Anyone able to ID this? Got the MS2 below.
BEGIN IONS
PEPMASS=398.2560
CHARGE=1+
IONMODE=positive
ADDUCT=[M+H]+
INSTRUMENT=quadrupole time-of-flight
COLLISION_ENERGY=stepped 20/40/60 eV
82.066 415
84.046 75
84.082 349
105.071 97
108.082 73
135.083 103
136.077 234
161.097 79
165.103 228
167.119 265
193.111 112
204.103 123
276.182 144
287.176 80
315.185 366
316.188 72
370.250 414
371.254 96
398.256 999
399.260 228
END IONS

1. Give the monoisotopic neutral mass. 397.2478
2. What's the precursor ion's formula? C22H32N5O2+
3. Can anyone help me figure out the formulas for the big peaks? 276.182 C14H22N5O+, 204.103 C12H14NO2+, 193.111 C9H13N4O+, 161.097 C11H13O+, 135.083 C9H11O+, 105.071 C8H9+, 84.082 C5H10N+, 82.066 C5H8N+
4. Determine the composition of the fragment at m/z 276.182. C14H22N5O+
5. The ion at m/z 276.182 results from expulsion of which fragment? C8H10O
6. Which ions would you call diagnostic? 84.082 = tetrahydropyridinium (piperidine type)
7. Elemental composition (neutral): C22H31N5O2
8. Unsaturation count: 10
9. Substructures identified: amide; secondary amine; benzene ring; piperidine
10. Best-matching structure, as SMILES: Cc1ccc(C)c(OC2CCN(C(=O)c3nnn(C4CCNCC4)c3C)CC2)c1
